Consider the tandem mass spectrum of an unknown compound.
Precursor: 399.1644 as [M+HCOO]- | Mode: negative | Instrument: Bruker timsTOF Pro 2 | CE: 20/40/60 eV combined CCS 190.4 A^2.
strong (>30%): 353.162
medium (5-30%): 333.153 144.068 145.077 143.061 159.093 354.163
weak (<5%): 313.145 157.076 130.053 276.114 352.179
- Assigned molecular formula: C17H21F3N4O
- Enter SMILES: n1(CC(=O)N2CC(N)CCC2C(F)(F)F)c(CC)nc2ccccc21
- Can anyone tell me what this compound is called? 1-[5-amino-2-(trifluoromethyl)piperidin-1-yl]-2-(2-ethyl-1H-1,3-benzodiazol-1-yl)ethan-1-one
